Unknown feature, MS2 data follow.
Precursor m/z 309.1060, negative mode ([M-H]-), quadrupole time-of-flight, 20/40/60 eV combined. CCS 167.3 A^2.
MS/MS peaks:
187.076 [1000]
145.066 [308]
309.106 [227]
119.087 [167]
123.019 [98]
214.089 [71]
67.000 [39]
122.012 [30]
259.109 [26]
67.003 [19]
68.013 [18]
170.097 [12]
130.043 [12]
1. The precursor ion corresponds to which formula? C15H15F2N2O3-
2. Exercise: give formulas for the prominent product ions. 145.066 C10H9O-; 123.019 C5H3N2O2-; 119.087 C9H11-
3. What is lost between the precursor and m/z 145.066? C5H6F2N2O2
4. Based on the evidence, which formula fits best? C15H16F2N2O3
5. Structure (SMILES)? c1c(C)ccc(C)c1CC(=O)Nc1c(OC(F)F)noc1C
6. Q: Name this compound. N-[3-(difluoromethoxy)-5-methyl-1,2-oxazol-4-yl]-2-(2,5-dimethylphenyl)acetamide
